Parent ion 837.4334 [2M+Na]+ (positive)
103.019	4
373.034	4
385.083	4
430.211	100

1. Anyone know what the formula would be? C24H29N3O3
2. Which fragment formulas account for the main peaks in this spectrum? 430.211 C24H29N3NaO3+; 103.019 C7H3O+
3. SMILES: O(c1ncccc1C)C1CCN(C(=O)C2CCCN2C(=O)Cc2ccccc2)CC1
4. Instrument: Bruker timsTOF Pro 2
5. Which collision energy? 60 eV
6. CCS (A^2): 276.5
